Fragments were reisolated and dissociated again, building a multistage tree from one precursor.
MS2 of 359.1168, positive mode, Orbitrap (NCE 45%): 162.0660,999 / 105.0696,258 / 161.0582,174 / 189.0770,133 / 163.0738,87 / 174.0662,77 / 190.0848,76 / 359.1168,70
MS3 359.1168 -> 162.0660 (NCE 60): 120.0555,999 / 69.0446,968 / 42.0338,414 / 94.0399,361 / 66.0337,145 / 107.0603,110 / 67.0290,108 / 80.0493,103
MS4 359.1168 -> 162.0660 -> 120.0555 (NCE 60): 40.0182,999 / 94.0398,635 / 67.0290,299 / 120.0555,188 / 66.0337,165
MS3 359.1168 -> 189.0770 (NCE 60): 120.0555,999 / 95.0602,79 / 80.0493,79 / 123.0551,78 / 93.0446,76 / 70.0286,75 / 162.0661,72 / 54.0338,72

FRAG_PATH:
C17H19N4O3S+ -(C9H11NO2S)-> C8H8N3O+ -(C2H2O)-> C6H6N3+
C17H19N4O3S+ -(C8H10O2S)-> C9H9N4O+
What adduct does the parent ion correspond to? [M+H]+. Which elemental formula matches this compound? C17H18N4O3S. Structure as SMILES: CCc1ccccc1S(=O)(=O)N1CCc2nc3cc[nH]n3c(=O)c2C1.
